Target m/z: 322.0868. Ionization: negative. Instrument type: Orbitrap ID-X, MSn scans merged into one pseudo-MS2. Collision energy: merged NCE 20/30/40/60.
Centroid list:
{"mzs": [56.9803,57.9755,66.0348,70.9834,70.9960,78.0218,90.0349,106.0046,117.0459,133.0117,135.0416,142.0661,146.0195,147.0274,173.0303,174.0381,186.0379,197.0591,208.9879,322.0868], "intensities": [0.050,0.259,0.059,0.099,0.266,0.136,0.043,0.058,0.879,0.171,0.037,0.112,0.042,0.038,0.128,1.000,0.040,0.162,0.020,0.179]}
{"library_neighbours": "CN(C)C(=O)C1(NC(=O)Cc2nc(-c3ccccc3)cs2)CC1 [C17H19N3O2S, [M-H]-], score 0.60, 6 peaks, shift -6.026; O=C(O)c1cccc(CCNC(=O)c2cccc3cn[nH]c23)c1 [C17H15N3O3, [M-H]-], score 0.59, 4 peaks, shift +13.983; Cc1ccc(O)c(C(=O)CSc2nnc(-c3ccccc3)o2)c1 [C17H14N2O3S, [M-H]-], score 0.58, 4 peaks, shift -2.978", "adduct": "[M-H]-", "neutral_mass": "323.0953", "formula": "C15H13N7S", "precursor_ion": "C15H12N7S-", "fragments": "186.0379 C11H8NS-, 174.0381 C10H8NS-, 173.0303 C10H7NS-", "name": "N-[2-(4-phenyl-1,3-thiazol-2-yl)ethyl]tetraazolo[1,5-b]pyridazin-6-amine", "smiles": "c1ccc(-c2csc(CCNc3ccc4nnnn4n3)n2)cc1"}
